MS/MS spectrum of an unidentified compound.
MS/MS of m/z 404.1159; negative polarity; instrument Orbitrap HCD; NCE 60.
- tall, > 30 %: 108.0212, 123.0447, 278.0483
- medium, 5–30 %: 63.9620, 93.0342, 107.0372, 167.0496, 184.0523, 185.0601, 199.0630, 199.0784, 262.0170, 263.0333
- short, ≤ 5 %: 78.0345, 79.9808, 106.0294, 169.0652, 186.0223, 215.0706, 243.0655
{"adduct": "[M-H]-", "formula": "C20H23NO6S", "smiles": "c1cc(Oc2ccccc2OC)ccc1S(=O)(=O)NC1(C(=O)O)CCCCC1"}
